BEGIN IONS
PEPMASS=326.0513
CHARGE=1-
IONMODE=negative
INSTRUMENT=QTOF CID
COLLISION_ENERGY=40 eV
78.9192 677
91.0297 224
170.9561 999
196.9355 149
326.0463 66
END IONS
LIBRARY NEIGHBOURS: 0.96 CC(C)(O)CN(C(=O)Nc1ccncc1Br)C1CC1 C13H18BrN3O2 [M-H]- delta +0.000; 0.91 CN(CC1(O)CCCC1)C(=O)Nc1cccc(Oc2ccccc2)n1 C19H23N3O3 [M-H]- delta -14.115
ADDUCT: [M-H]-
FORMULA: C13H18BrN3O2
DIAGNOSTIC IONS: 78.9192 = bromide
SMILES: CC1CN(C(=O)Nc2ccncc2Br)CC(C)(C)O1
